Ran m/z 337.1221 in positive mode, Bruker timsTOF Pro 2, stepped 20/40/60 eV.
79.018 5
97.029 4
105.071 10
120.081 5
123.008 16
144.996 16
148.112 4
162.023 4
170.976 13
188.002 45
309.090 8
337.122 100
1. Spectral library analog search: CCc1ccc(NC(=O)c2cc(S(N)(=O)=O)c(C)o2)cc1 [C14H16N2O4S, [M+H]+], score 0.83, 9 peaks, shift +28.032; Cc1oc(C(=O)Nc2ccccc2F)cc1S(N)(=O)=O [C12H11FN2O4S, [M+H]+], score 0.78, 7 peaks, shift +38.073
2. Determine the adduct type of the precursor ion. [M+H]+
3. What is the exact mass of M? 336.1144
4. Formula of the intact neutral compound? C16H20N2O4S
5. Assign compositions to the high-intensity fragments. 309.090 C14H17N2O4S+; 188.002 C6H6NO4S+; 170.976 C6H3O4S+; 144.996 C5H5O3S+; 105.071 C8H9+
6. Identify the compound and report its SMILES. O=C(Nc1cc(CC)ccc1CC)c1cc(S(N)(=O)=O)c(C)o1
